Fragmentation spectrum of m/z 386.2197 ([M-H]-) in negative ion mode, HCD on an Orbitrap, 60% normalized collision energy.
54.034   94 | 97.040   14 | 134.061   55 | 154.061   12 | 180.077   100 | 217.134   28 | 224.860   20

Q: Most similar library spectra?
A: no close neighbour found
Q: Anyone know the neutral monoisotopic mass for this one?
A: 387.2270
Q: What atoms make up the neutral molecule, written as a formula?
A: C20H29N5O3
Q: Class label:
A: Organoheterocyclic compounds > Diazinanes > Piperazines
Q: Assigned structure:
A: COc1ccccc1N1CCN(CCCNc2cc(=O)n(C)c(=O)n2C)CC1
Q: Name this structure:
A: urapidil
